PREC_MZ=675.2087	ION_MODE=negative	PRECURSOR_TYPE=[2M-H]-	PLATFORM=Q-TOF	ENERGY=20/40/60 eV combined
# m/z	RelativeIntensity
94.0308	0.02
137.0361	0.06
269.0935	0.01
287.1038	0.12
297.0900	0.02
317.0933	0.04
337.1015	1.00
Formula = C16H16F2N2O4
Fragments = 287.1038 C15H15N2O4-; 137.0361 C6H5N2O2-
Rdbe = 9
Smiles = O(c1ccc(CCNC(=O)c2ccc(=O)[nH]c2)cc1OC)C(F)F
Name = N-{2-[4-(difluoromethoxy)-3-methoxyphenyl]ethyl}-6-oxo-1,6-dihydropyridine-3-carboxamide
